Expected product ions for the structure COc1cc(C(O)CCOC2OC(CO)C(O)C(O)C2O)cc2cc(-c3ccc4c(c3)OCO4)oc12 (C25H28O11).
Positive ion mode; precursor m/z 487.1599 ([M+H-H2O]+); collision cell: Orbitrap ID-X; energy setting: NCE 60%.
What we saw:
135.044,328 / 149.023,521 / 208.089,318 <C15H12O+> / 223.112,999 <C16H15O+> / 251.107,855 <C17H15O2+> / 268.073,361 <C16H12O4+> / 281.081,872 <C17H13O4+> / 281.117,506 <C18H17O3+>
